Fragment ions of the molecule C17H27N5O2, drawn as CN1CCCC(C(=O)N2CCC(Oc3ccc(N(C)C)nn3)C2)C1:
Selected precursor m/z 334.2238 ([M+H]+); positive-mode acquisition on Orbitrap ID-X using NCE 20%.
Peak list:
mz=126.0911 int=99
mz=195.1490 int=143
mz=334.2231 int=1000
